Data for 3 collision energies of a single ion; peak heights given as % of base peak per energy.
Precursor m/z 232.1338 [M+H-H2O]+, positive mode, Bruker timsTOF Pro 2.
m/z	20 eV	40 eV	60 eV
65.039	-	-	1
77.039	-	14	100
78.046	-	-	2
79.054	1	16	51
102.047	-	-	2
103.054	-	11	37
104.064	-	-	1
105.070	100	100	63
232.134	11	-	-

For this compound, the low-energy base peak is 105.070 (C8H9+) and the high-energy base peak is 77.039 (C6H5+).
Fragments: 105.070 C8H9+; 103.054 C8H7+; 79.054 C6H7+; 77.039 C6H5+
Formula: C14H19NO3
Smiles: CCCC(NC(=O)Cc1cccc(C)c1)C(=O)O
